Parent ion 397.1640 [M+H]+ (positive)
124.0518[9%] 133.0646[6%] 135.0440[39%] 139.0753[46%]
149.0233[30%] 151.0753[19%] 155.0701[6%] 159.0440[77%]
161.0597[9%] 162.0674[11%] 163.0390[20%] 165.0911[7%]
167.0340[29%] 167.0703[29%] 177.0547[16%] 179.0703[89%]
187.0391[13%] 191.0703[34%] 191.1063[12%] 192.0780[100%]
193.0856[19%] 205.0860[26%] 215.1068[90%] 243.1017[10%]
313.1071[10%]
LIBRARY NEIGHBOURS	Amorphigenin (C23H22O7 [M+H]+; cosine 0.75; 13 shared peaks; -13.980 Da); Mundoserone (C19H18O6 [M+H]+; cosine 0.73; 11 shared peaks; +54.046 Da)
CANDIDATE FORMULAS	C22H19F3N4 (+1.4 ppm), C23H24O6 (-1.4 ppm), C21H24ClF3N2 (-3.3 ppm), C16H29FN2O4S2 (+3.6 ppm), C17H29ClO8 (+4.1 ppm); 63 CHNOPSFCl formulas within 5 ppm
FORMULA	C23H24O6
CLASS	Phenylpropanoids and polyketides > Isoflavonoids
NP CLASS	Shikimates and Phenylpropanoids / Isoflavonoids / Rotenoids
SMILES	COc1cc2c(cc1OC)C1C(=O)c3ccc4c(c3OC1CO2)CC(C(C)C)O4
NAME	Dihydrorotenone
REPORTED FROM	Tephrosia candida
INSTRUMENT	Orbitrap ID-X
COLLISION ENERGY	NCE 45
